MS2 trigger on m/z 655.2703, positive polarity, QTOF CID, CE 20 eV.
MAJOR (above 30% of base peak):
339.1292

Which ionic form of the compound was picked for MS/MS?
[2M+Na]+
Which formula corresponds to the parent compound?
C15H19F3N2O2
What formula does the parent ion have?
C30H38F6N4NaO4+
